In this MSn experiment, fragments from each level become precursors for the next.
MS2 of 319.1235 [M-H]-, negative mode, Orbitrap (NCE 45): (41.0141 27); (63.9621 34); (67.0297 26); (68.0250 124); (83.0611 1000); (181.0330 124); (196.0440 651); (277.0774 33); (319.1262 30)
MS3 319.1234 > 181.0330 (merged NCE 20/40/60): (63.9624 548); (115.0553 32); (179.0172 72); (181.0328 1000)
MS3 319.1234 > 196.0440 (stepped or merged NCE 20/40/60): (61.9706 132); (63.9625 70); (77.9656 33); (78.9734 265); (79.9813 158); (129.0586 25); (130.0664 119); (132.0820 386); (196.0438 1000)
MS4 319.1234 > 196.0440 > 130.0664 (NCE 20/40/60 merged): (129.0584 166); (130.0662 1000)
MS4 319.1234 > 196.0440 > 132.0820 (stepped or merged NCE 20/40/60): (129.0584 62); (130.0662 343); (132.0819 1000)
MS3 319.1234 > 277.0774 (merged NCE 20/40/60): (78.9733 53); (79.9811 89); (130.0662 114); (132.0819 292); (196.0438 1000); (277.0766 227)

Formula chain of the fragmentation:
C15H19N4O2S- -(C6H10N4)-> C9H9O2S-
C15H19N4O2S- -(C6H9N3)-> C9H10NO2S-
C15H19N4O2S- -(C3H6)-> C12H13N4O2S-
Top-ranked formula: C15H20N4O2S
Structure, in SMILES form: CC(C)n1ncnc1CNS(=O)(=O)c1ccc2c(c1)CCC2
